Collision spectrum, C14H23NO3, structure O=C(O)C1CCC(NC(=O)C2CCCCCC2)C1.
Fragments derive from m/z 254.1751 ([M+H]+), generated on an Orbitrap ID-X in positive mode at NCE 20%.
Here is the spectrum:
(130.0859 1000) C6H12NO2+ / (112.0753 790) C6H10NO+ / (97.1008 632) C7H13+ / (254.1749 443) C14H24NO3+ /
(125.0958 91) C8H13O+ / (55.0540 38) C4H7+ / (208.1695 31) C13H22NO+
